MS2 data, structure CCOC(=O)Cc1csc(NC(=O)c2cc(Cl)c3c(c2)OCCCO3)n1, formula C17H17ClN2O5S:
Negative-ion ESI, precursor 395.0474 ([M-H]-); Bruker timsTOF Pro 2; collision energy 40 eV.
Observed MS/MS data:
112.9801 (5), 137.9897 (17), 138.9970 (10), 140.9750 (4), 183.0213 (7), 184.0316 (5), 185.0391 (12), 221.0127 (26), 251.0235 (100), 323.0275 (10), 349.0057 (15), 395.0487 (24)
Collision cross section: 199.8
